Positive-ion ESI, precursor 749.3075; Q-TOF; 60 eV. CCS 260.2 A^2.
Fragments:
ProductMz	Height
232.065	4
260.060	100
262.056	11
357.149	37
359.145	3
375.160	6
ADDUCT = [2M+H]+
FORMULA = C19H23ClN4O2
